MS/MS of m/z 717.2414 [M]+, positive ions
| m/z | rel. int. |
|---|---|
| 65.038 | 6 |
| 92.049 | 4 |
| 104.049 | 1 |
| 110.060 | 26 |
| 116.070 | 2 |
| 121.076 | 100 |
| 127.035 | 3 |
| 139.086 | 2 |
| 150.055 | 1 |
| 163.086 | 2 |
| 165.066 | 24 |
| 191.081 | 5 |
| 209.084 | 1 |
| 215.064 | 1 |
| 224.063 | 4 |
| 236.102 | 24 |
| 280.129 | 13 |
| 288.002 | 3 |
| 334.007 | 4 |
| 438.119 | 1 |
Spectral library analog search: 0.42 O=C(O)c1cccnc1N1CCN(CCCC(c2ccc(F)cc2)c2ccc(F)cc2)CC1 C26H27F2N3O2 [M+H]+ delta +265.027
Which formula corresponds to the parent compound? C35H35F2N8O5S+
Which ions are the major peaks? 165.066 C8H9N2O2+, 121.076 C7H9N2+, 110.060 C6H8NO+
Ontology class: Organic acids and derivatives > Carboxylic acids and derivatives > Amino acids, peptides, and analogues
Putative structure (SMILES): CNCC(=O)OCc1cccnc1N(C)C(=O)OC(C)[n+]1cnn(CC(O)(c2cc(F)ccc2F)C(C)c2nc(-c3ccc(C#N)cc3)cs2)c1
Which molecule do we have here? Isavuconazonium
Instrument: Orbitrap ID-X
Energy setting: merged NCE 15/20/60
